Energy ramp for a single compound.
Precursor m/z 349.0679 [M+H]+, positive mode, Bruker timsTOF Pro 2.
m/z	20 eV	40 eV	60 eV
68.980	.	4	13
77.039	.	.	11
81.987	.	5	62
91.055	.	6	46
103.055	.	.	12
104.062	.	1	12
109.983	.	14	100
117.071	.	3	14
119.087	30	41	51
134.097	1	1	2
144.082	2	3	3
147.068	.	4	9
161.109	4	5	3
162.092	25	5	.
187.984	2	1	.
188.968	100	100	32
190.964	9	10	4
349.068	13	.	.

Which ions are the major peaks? 119.087 C9H11+; 117.071 C9H9+; 104.062 C8H8+; 103.055 C8H7+; 91.055 C7H7+; 81.987 C4H2S+; 77.039 C6H5+. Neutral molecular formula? C16H16N2O3S2. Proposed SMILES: Cc1ccc(C)c(Cc2noc(-c3csc(S(C)(=O)=O)c3)n2)c1.
